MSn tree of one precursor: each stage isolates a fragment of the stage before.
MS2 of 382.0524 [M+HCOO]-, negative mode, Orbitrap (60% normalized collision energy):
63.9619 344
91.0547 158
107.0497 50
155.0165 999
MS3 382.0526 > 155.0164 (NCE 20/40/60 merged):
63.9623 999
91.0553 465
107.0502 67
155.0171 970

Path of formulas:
C17H17ClNO5S- -(C10H10ClNO3)-> C7H7O2S-
{"formula": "C16H16ClNO3S", "smiles": "S(=O)(=O)(CCC(=O)Nc1ccc(Cl)cc1)c1ccc(C)cc1"}
